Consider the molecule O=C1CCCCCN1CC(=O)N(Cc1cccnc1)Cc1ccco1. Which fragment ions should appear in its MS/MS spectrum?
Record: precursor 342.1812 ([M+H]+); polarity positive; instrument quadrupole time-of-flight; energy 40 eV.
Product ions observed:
Mz 81.0338 Int 232; Mz 98.0972 Int 605; Mz 126.0921 Int 999; Mz 154.0870 Int 187
Ion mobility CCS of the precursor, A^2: 178.8
